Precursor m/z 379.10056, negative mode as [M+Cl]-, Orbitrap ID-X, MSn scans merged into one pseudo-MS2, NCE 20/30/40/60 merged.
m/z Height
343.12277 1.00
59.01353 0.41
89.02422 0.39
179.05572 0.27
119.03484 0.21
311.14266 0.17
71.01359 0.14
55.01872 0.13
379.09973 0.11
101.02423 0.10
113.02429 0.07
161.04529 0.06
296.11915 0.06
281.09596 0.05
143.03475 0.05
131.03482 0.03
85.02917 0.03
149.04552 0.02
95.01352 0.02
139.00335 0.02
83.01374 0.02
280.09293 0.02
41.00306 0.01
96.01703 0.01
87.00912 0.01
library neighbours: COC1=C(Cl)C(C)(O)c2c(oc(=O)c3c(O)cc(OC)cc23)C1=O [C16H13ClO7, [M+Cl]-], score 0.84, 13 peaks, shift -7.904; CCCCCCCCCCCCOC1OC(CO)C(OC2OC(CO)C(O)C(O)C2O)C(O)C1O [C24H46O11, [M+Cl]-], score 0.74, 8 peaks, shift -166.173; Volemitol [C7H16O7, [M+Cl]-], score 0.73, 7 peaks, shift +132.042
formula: C12H24O11
neutral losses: ClH (hydrogen chloride) to 343.12277
diagnostic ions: 113.02429 = hexuronic-acid or hexose ring fragment; 59.01353 = acetate or sugar cross-ring ion
np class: Carbohydrates > Saccharides > Disaccharides
smiles: C(O)(CO)C(OC1OC(CO)C(O)C(O)C1O)C(O)C(O)CO
reported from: Helianthus annuus
